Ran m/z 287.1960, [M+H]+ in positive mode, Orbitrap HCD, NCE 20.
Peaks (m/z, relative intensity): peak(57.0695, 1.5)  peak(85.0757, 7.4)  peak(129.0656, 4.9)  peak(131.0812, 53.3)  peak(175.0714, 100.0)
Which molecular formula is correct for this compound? C14H26N2O4. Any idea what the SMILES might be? CC(C)(C)OC(=O)C1CN(C(=O)OC(C)(C)C)CCN1.
